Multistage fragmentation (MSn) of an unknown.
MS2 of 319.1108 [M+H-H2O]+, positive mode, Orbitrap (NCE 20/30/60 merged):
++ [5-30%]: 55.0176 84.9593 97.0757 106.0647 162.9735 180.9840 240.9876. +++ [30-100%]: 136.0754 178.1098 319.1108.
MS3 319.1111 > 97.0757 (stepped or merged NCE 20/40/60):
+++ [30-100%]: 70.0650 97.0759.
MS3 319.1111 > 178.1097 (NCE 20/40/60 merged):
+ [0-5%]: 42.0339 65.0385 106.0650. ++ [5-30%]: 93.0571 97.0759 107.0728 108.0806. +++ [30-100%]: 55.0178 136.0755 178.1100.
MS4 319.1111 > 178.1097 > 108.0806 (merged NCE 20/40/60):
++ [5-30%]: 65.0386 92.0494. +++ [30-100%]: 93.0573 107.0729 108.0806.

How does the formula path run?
C16H19N2O3S+ -(C11H10O3S)-> C5H9N2+
C16H19N2O3S+ -(C6H5O2S)-> C10H14N2O+ -(C3H4NO)-> C7H10N+
Question: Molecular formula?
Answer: C16H20N2O4S
Question: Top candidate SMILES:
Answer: c1ccoc1C(O)CN1CCN(S(=O)(=O)c2ccccc2)CC1
